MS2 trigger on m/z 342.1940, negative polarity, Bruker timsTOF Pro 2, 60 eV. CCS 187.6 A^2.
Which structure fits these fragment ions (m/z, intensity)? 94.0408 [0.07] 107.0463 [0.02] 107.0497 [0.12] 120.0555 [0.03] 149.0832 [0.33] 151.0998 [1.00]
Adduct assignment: [M-H]-
What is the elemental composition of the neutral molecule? C18H25N5O2
Which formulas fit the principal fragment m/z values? 151.0998 C7H11N4-; 149.0832 C7H9N4-; 107.0497 C7H7O-
Which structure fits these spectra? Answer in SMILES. COc1ccc(C)cc1C(C)NC(=O)N1CCC(c2nnc[nH]2)CC1
